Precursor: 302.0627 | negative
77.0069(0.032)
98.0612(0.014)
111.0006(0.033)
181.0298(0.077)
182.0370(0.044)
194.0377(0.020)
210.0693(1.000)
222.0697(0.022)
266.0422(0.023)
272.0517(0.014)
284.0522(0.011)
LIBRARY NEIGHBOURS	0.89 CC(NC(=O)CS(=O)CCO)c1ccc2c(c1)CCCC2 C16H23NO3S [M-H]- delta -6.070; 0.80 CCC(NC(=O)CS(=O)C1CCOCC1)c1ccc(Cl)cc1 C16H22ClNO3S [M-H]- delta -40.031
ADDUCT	[M-H]-
CANDIDATE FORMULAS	C13H18ClNO3S (+1.3 ppm), C11H20ClF2NS2 (+2.0 ppm), C9H17ClF2N3O2P (-5.0 ppm), C10H13F4NO5 (-9.9 ppm); 53 CHNOPSFCl formulas within 10 ppm
FORMULA	C13H18ClNO3S
SMILES	CCC(NC(=O)CS(=O)CCO)c1ccc(Cl)cc1
NAME	N-[1-(4-chlorophenyl)propyl]-2-(2-hydroxyethanesulfinyl)acetamide
INSTRUMENT	Bruker timsTOF Pro 2
COLLISION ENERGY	stepped 20/40/60 eV
CCS	169.5
